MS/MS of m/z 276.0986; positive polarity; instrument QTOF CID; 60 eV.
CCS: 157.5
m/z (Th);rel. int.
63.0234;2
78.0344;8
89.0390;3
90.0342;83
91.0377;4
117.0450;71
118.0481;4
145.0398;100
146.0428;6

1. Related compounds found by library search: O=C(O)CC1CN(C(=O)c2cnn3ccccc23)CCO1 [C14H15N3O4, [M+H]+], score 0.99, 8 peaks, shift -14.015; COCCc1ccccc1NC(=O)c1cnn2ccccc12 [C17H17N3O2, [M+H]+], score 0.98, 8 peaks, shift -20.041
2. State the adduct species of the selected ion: [M+H]+
3. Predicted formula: C13H13N3O4
4. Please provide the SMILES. C1COC(C(=O)O)CN1C(=O)c1cnn2ccccc12
